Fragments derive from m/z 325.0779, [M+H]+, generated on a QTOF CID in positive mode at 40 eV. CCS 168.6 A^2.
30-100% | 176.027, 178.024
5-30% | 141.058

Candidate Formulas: C15H17ClN2O2S (+2.2 ppm), C7H15F3N4O5S (-2.8 ppm), C15H11F3N2O3 (-4.8 ppm), C13H16ClF3N2S (+9.7 ppm); 94 CHNOPSFCl formulas within 10 ppm
Formula: C15H17ClN2O2S
Precursor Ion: C15H18ClN2O2S+
Smiles: c12cccnc1c(CN1CCS(=O)(=O)C(C)C1)ccc2Cl
Name: 4-[(5-chloroquinolin-8-yl)methyl]-2-methyl-1lambda6-thiomorpholine-1,1-dione
